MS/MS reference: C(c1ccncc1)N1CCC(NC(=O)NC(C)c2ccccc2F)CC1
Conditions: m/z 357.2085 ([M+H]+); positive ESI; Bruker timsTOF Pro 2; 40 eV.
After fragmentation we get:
175.1236,1.00 218.1296,0.17(C12H16N3O+) 123.0612,0.11(C8H8F+) 92.0502,0.09 121.0768,0.06 103.0552,0.04 173.1079,0.02
